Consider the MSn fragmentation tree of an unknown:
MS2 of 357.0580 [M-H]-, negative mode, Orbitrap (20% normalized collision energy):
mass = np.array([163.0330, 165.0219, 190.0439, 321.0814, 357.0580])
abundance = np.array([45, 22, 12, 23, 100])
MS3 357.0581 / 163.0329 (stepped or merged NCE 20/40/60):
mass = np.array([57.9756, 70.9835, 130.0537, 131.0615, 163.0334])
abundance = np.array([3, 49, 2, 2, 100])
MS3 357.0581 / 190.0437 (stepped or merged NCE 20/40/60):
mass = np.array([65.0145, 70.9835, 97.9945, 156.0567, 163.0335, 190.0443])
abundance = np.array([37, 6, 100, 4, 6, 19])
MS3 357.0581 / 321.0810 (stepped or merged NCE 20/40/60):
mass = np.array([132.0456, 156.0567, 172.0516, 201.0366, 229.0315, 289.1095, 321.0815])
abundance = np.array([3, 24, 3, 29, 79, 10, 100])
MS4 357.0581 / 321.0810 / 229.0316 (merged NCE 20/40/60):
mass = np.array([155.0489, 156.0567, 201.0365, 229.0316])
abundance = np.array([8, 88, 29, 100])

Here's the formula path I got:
C17H14ClN4OS-, minus C8H6ClNO gives C9H8N3S-
C17H14ClN4OS-, minus ClH gives C17H13N4OS-, minus C6H6N gives C11H7N3OS-
1. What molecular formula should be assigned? C17H15ClN4OS
2. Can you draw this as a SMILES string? Cc1ccnc(Nc2ncc(C(=O)Nc3c(C)cccc3Cl)s2)c1
